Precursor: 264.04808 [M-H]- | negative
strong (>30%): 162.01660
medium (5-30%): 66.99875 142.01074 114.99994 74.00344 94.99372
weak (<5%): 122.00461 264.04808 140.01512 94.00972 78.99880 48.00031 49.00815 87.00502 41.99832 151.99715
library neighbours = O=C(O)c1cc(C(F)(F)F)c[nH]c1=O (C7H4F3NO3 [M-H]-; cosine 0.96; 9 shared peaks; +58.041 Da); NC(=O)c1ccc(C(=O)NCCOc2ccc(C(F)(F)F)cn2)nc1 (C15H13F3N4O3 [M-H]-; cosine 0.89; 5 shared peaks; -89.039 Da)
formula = C10H10F3NO4
fragments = 162.01660 C9H2F2N-; 142.01074 C6H2F2NO-; 122.00461 C6HFNO-; 74.00344 C5N-
smiles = CC(O)(Cn1cc(C(F)(F)F)ccc1=O)C(=O)O
name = 2-hydroxy-2-methyl-3-[2-oxo-5-(trifluoromethyl)-1,2-dihydropyridin-1-yl]propanoic acid
instrument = Orbitrap ID-X, MSn scans merged into one pseudo-MS2
collision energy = stepped or merged NCE 20/30/40/60
